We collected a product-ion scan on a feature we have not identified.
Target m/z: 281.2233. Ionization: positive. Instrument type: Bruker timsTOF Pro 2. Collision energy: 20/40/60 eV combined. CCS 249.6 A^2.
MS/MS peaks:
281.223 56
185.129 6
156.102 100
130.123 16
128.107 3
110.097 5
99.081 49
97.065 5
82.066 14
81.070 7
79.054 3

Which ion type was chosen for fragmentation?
[M+H]+
Which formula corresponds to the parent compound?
C16H28N2O2
Can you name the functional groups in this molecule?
urea
Known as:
3-(2,2-dicyclopropylethyl)-1-methyl-1-[(oxan-4-yl)methyl]urea
Annotation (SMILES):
CN(CC1CCOCC1)C(=O)NCC(C1CC1)C1CC1
